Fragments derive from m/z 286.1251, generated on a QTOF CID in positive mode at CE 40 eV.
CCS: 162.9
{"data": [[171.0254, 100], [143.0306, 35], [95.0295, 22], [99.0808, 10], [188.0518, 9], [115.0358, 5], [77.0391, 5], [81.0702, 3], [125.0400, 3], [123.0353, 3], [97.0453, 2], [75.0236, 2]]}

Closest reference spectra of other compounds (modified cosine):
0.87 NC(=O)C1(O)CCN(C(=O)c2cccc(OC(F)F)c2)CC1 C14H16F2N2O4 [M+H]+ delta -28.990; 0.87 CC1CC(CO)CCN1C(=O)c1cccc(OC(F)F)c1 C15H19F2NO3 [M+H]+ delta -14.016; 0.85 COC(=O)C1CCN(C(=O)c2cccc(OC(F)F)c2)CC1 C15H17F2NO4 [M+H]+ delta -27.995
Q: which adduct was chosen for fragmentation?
[M+H]+
Candidate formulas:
C14H17F2NO3 (+0.6 ppm), C8H18F2N5O2P (+4.2 ppm), C12H16F5NO (+9.2 ppm); 25 CHNOPSFCl formulas within 10 ppm
What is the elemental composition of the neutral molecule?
C14H17F2NO3
Exercise: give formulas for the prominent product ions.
188.0518 C8H8F2NO2+, 171.0254 C8H5F2O2+, 143.0306 C7H5F2O+, 115.0358 C6H5F2+, 99.0808 C6H11O+, 95.0295 C6H4F+, 77.0391 C6H5+
Proposed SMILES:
CC1OCCC1(C)NC(=O)c1cccc(OC(F)F)c1
